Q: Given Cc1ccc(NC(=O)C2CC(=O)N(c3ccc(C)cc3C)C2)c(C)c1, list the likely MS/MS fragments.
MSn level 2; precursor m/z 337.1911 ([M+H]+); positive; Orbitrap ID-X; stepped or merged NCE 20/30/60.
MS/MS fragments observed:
134.0962  100
337.1913  26
204.1021  15
105.0696  6
107.0853  3
